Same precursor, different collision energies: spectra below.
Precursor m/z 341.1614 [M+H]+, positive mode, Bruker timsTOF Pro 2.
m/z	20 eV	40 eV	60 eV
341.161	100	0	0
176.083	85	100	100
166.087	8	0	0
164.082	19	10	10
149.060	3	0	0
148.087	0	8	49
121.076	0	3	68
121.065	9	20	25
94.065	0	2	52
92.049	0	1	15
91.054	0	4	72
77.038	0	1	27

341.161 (C18H21N4O3+) rules the low-energy spectrum, and 176.083 (C9H10N3O+) rules the high-energy one.
Q: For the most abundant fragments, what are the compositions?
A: 176.083 C9H10N3O+; 164.082 C8H10N3O+; 148.087 C8H10N3+; 121.065 C8H9O+; 91.054 C7H7+; 77.038 C6H5+
Q: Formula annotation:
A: C18H20N4O3
Q: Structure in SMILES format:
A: COc1ccccc1CC(=O)NCc1c(C)nc2cc(=O)[nH]n2c1C
Q: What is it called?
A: N-({5,7-dimethyl-2-oxo-1H,2H-pyrazolo[1,5-a]pyrimidin-6-yl}methyl)-2-(2-methoxyphenyl)acetamide
